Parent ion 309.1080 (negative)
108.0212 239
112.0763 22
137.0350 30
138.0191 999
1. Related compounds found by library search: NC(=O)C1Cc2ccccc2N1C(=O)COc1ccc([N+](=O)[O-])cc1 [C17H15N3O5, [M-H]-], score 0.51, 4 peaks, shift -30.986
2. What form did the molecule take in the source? [M-H]-
3. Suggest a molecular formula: C14H18N2O6
4. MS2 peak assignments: 138.0191 C6H4NO3-, 108.0212 C6H4O2-
5. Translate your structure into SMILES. CC(C)(CCC(=O)O)NC(=O)COc1ccc([N+](=O)[O-])cc1
6. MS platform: Orbitrap ID-X
7. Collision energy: NCE 60%
